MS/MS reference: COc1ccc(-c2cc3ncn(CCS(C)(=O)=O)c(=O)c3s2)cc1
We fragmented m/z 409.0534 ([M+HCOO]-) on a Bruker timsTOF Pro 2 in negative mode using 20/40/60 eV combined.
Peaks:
214.021:0.08; 242.016:0.62; 257.040:1.00 C13H9N2O2S-
